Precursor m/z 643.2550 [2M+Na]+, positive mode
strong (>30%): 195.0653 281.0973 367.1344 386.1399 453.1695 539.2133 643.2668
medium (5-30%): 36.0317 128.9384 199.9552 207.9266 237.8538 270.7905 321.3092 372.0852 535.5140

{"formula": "C18H18N2O3", "instrument": "Bruker timsTOF Pro 2", "collision_energy": "40 eV", "ccs": "236.2"}
